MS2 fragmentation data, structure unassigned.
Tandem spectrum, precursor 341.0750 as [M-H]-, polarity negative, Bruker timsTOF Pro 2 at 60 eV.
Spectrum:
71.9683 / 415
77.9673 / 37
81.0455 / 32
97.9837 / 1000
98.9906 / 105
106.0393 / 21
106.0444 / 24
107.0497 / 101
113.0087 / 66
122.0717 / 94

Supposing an [M-H]- ion, M works out to 341.0750 + 1.0073 = 342.0823 Da.
Candidate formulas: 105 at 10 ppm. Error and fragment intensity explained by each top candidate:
C13H18N4O3S2 +0.7 ppm, 100%
C10H19FN4O4S2 -2.6 ppm, 100%
C8H13F3N8O2S -3.4 ppm, 100%
Tied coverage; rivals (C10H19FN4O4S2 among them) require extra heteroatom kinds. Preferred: C13H18N4O3S2, +0.7 ppm, RDBE 7.
Peak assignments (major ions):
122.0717 C6H8N3-, loss of C7H9NO3S2
81.0455 C4H5N2-, loss of C9H12N2O3S2
77.9673 NO2S-, loss of C13H17N3OS
Candidate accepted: COc1ccsc1S(=O)(=O)N1CCN(C)C(c2ncc[nH]2)C1, C13H18N4O3S2.
